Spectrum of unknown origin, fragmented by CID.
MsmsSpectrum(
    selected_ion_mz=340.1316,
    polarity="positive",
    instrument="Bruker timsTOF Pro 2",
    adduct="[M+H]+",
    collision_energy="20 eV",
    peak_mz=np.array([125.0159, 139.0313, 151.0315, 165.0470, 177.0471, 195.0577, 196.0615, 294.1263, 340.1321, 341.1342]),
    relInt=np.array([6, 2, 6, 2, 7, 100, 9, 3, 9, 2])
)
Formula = C17H22ClNO4
Smiles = OC(=O)C(CCC)NC(=O)C1(c2ccccc2Cl)CCOCC1
